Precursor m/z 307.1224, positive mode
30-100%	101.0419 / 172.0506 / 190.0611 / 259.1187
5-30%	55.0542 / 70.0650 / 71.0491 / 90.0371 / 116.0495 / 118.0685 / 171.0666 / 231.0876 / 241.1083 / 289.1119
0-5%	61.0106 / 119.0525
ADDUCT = [M+H]+
CANDIDATE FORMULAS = C14H18N4O2S (+0.3 ppm), C12H12F2N8 (-0.6 ppm), C15H24Cl2O2 (-0.7 ppm), C14H15F5N2 (-1.4 ppm); 21 CHNOPSFCl formulas within 5 ppm
FORMULA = C14H18N4O2S
NEUTRAL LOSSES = CH4S (methanethiol) to 259.1187
SMILES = CSCCC(CO)NC(=O)c1cc(-c2ccccn2)n[nH]1
INSTRUMENT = Orbitrap ID-X
COLLISION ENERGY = NCE 30
